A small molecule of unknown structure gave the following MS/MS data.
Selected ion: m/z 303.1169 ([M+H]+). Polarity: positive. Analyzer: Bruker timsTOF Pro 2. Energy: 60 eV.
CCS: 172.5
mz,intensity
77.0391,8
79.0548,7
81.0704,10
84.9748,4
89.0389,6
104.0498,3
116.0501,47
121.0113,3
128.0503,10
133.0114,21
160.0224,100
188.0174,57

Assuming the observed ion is [M+H]+, M is 303.1169 - 1.0073 = 302.1096 Da.
Exam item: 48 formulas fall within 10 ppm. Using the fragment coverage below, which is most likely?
C7H20FN6O2PS +2.0 ppm, 93%
C10H17F3N2O5 +2.2 ppm, 68%
C16H18N2O2S +2.4 ppm, 100%
C11H19ClN6S +5.2 ppm, 60%
C9H15FN8OS +7.5 ppm, 100%
Result: C16H18N2O2S (+2.4 ppm, RDBE 9). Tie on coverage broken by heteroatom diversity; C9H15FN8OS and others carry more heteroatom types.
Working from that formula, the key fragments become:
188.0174 C10H6NOS+, loss of C6H13NO
160.0224 C9H6NS+, loss of C7H13NO2
104.0498 C7H6N+, loss of C9H13NO2S
81.0704 C6H9+, loss of C10H10N2O2S
79.0548 C6H7+, loss of C10H12N2O2S
77.0391 C6H5+, loss of C10H14N2O2S; phenyl
Putative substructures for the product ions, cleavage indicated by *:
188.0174 *C(=O)c1csc(-c2ccccc2)n1
160.0224 *c1csc(-c2ccccc2)n1
79.0548 *c1ccccc1
77.0391 *c1ccccc1
The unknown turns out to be N-(5,5-dimethyloxolan-3-yl)-2-phenyl-1,3-thiazole-4-carboxamide; its formula is C16H18N2O2S and its SMILES is CC1(C)CC(NC(=O)c2csc(-c3ccccc3)n2)CO1.
